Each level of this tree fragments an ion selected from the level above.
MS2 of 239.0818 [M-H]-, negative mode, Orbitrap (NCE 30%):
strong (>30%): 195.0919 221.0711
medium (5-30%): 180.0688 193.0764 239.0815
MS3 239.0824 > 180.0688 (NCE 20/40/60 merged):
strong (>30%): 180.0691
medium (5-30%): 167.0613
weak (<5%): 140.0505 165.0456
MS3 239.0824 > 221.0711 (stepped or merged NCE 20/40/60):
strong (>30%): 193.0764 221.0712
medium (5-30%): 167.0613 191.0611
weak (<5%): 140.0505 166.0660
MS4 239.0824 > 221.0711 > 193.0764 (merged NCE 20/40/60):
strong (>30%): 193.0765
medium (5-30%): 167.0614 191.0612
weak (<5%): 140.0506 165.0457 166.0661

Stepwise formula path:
C14H11N2O2- -(C2H3O2)-> C12H8N2-
C14H11N2O2- -(H2O)-> C14H9N2O- -(CO)-> C13H9N2-
Predicted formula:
C14H12N2O2
Best-matching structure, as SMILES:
OC(=O)CCc1nccc2c1[nH]c1ccccc12
Identity:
3-(9H-pyrido(3,4-b)indol-1-yl)propanoic acid
